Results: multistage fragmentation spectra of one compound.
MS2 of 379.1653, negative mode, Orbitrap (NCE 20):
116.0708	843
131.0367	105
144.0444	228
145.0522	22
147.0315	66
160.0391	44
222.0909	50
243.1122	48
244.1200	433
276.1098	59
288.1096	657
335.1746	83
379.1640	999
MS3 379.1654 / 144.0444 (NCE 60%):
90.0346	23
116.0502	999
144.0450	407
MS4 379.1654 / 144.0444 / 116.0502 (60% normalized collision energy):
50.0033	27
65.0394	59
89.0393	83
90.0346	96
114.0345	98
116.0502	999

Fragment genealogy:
C22H23N2O4-, minus C13H17NO3 gives C9H6NO-, minus CO gives C8H6N-
{"adduct": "[M-H]-", "formula": "C22H24N2O4", "smiles": "n1(CC(=O)NC(C(=O)O)C(C)C)ccc2cc(OCc3ccccc3)ccc21"}
